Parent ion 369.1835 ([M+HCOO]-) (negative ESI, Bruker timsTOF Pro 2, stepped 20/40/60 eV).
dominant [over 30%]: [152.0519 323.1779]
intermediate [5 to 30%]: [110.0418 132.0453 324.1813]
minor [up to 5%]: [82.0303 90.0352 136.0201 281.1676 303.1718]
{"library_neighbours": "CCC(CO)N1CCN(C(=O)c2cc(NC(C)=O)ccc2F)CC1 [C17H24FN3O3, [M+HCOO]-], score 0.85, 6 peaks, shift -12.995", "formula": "C17H25FN2O3", "neutral_losses": "CH2O2 (formic acid from the adduct) to 323.1779", "smiles": "CC(=O)Nc1ccc(F)c(C(=O)NCC(C)(O)CCC(C)C)c1"}
